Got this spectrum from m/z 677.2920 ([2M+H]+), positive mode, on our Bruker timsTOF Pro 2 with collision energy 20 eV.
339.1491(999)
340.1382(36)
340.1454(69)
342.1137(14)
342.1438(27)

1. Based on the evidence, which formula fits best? C15H22N4O3S
2. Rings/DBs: 7
